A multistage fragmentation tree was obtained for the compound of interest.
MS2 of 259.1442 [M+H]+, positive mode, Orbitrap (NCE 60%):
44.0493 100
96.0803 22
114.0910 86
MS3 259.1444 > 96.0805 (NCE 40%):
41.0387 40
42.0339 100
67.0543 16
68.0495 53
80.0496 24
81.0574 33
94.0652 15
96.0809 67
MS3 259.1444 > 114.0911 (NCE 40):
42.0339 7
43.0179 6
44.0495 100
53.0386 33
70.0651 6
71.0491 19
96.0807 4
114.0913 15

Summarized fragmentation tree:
C15H19N2O2+ -(C9H9NO2)-> C6H10N+
C15H19N2O2+ -(C9H7NO)-> C6H12NO+
{"formula": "C15H18N2O2", "smiles": "OC1CCN(Cc2cc(-c3ccccc3)on2)CC1"}
